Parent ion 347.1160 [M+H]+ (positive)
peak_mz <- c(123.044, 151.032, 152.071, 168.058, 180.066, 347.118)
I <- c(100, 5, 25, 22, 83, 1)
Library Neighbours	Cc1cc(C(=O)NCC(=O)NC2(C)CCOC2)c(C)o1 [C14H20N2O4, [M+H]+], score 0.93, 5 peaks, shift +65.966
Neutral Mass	346.1084
Formula	C18H19ClN2O3
Fragments	180.066 C9H10NO3+, 168.058 C9H11ClN+, 152.071 C8H10NO2+, 151.032 C9H8Cl+, 123.044 C7H7O2+
Smiles	Cc1cc(C(=O)NCC(=O)NC2(c3ccc(Cl)cc3)CC2)c(C)o1
Instrument	Bruker timsTOF Pro 2
Collision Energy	20 eV
Ccs	188.7
